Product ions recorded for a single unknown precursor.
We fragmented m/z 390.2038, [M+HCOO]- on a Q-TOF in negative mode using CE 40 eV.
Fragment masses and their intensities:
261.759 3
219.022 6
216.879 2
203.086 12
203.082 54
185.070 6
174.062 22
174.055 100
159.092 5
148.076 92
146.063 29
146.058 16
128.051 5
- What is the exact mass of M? 345.2052
- Base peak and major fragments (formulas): 174.055 C10H8NO2-; 148.076 C9H10NO-; 146.063 C9H8NO-
- Best-fit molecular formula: C19H27N3O3
- RDB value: 8
- Which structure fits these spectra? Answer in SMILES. CNC(=O)c1cccc(CCNC(=O)N2CCC(C3CCOC3)C2)c1
